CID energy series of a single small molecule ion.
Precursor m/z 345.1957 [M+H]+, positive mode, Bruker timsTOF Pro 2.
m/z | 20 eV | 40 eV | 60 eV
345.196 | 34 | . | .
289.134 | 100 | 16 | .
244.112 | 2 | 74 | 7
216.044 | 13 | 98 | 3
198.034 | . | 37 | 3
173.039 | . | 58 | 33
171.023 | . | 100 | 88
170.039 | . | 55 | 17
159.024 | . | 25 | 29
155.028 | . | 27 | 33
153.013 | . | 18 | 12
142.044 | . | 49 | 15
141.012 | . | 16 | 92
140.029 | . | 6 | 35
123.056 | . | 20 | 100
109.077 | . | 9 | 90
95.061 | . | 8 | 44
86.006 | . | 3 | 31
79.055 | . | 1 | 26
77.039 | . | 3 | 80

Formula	C15H28N4O3S
Smiles	CCN(CC)S(=O)(=O)c1c(C)nn(CC(=O)NC(C)(C)C)c1C
